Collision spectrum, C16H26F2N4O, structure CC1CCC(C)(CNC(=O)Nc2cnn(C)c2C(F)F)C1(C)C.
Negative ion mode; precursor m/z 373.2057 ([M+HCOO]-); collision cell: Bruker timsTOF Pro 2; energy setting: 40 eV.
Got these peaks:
99.0362 <165> = C4H4FN2-
106.0407 <39> = C5H4N3-
122.0358 <71> = C5H4N3O-
126.0471 <769> = C5H5FN3-
135.0441 <62>
136.0511 <85> = C6H6N3O-
146.0535 <180> = C5H6F2N3-
162.0544 <130>
259.1930 <175> = C15H23N4-
260.1816 <96>
287.1873 <999> = C16H23N4O-
327.2007 <109> = C16H25F2N4O-
